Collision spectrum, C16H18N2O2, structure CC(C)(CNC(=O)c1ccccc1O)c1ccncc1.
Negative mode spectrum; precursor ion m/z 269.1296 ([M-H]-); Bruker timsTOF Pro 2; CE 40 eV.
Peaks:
ion 93.0349: 421; ion 118.0640: 29; ion 120.0817: 1000; ion 121.0301: 51; ion 148.0403: 327; ion 149.0483: 88; ion 269.1303: 23
Collision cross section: 166.4
